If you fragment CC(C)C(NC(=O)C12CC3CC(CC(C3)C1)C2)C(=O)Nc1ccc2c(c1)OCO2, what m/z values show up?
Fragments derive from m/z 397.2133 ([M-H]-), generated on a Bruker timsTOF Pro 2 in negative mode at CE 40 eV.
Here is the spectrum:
95.0140 81
106.0302 32 C6H4NO-
107.0379 149 C6H5NO-
108.0459 337 C6H6NO-
118.0308 69 C7H4NO-
134.0252 191 C7H4NO2-
136.0408 999 C7H6NO2-
162.0207 27 C8H4NO3-
164.0356 88 C8H6NO3-
178.1244 26 C11H16NO-
260.1664 878 C16H22NO2-
354.1593 29 C20H22N2O4-
369.2188 38 C22H29N2O3-
397.2143 694 C23H29N2O4-
Ion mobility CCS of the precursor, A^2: 206.1
